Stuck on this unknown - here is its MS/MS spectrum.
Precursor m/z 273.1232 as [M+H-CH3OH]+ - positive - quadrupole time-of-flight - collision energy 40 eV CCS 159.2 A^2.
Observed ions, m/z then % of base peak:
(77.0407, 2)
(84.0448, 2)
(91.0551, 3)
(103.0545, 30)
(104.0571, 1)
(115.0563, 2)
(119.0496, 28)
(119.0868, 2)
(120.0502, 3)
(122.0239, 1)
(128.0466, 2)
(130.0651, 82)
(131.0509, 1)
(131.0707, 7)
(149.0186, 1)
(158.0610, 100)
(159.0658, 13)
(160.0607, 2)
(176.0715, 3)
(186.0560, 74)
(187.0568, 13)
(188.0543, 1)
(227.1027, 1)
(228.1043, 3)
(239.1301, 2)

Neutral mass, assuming [M+H-CH3OH]+: 273.1232 + 31.0189 = 304.1421 Da.
Elemental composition C16H20N2O4 (-0.6 ppm, RDBE 8), picked from 31 formulas within 10 ppm.
Annotated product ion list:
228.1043 C14H14NO2+, loss of formamide (or NH3 + CO) (CH3NO)
186.0560 C11H8NO2+, loss of C4H9NO
158.0610 C10H8NO+, loss of C5H9NO2
130.0651 C9H8N+, loss of C6H9NO3
91.0551 C7H7+, loss of C8H10N2O3
Top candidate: N-(2-hydroxy-3-methoxypropyl)-N-methyl-5-(4-methylphenyl)-1,3-oxazole-4-carboxamide, C16H20N2O4, SMILES c1cc(C)ccc1-c1ocnc1C(=O)N(C)CC(O)COC
